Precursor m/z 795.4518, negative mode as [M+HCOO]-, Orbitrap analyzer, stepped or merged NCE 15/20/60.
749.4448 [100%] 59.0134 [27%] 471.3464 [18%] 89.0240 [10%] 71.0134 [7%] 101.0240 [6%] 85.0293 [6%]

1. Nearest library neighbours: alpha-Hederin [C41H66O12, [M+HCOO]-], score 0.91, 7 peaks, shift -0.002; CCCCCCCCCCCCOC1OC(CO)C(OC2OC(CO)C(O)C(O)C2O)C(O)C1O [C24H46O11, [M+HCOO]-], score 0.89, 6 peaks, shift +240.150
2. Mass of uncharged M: 750.4554
3. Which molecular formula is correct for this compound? C41H66O12
4. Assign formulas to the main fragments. 749.4448 C41H65O12-; 471.3464 C30H47O4-; 59.0134 C2H3O2-
5. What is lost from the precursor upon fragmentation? CH2O2 (formic acid from the adduct) to 749.4448
6. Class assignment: Prenol lipids / Triterpenoids
7. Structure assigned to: Pulchinenoside A
8. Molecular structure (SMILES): C=C(C)C1CCC2(C(=O)O)CCC3(C)C(CCC4C5(C)CCC(OC6OCC(O)C(O)C6OC6OC(C)C(O)C(O)C6O)C(C)(CO)C5CCC43C)C12
9. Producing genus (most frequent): Pulsatilla
